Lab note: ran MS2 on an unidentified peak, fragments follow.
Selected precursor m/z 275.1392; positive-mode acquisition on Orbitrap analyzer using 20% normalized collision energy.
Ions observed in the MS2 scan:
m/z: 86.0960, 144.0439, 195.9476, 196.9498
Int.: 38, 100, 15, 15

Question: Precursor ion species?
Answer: [M+H]+
Question: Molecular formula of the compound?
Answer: C15H18N2O3
Question: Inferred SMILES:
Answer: CCCCC(NC(=O)c1cc2ccccc2[nH]1)C(=O)O
